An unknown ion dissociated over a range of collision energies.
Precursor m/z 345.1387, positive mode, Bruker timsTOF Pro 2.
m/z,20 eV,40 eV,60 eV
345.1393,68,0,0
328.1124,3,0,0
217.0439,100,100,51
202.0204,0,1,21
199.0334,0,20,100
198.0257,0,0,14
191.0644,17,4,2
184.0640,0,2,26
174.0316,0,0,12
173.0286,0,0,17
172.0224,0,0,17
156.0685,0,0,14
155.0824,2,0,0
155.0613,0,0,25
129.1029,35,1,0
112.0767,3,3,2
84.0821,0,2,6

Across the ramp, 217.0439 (C11H9N2OS+) is the base peak at the low end and 199.0334 (C11H7N2S+) at the high end.
The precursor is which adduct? [M+H]+. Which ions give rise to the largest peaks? 217.0439 C11H9N2OS+; 202.0204 C10H6N2OS+; 199.0334 C11H7N2S+; 198.0257 C11H6N2S+; 191.0644 C10H11N2S+; 184.0640 C11H8N2O+; 173.0286 C10H7NS+; 172.0224 C10H6NS+. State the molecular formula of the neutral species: C17H20N4O2S. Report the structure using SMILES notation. Cc1ccc(-c2ncccc2NC(=O)N2CCCC(C(N)=O)C2)s1. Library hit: N1-[2-(5-methylthiophen-2-yl)pyridin-3-yl]piperidine-1,3-dicarboxamide.
